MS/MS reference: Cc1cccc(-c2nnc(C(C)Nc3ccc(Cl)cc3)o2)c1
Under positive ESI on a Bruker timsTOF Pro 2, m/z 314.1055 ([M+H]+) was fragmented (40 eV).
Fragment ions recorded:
# HIGH, 30-100%
119.050, 154.042, 161.071
# MID, 5-30%
91.054, 118.065, 119.073
Collision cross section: 175.4
